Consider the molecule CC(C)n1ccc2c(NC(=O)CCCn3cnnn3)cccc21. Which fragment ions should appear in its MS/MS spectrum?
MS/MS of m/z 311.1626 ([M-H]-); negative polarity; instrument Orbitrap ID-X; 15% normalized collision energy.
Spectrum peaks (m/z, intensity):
{69.020, 100} {109.040, 41} {173.107, 24} {283.155, 18} {311.162, 18}
